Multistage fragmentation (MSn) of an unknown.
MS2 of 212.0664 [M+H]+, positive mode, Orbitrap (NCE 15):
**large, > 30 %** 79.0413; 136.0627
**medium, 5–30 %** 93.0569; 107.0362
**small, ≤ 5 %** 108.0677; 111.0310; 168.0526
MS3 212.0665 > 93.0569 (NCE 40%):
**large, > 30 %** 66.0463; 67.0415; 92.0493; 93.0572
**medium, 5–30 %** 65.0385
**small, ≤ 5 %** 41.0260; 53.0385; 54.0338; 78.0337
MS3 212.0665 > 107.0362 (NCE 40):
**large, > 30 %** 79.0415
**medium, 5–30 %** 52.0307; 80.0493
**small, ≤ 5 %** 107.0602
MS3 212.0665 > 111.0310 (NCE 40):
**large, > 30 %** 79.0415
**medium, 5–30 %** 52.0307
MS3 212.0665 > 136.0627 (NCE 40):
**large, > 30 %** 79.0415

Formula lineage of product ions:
C8H10N3O4+ -(C2H5N2O3)-> C6H5NO+
C8H10N3O4+ -(CH2NO3)-> C7H8N2O+
1. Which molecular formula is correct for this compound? C8H9N3O4
2. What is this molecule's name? Nicorandil
3. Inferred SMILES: O=C(NCCO[N+](=O)[O-])c1cccnc1
